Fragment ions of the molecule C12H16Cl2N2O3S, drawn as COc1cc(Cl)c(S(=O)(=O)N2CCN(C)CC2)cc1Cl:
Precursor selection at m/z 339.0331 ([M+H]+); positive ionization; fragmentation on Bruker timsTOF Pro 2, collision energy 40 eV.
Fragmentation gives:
| mass | rel. int. (%) | assignment |
| :-: | :-: | :-: |
| 100.1000 | 100 | C5H12N2+ |
| 99.0919 | 39 | C5H11N2+ |
| 84.0683 | 5 | C4H8N2+ |
| 174.9737 | 5 |  |
| 163.0560 | 2 |  |
| 97.0743 | 2 | C5H9N2+ |
| 70.0629 | 2 |  |
| 68.0497 | 2 | C4H6N+ |
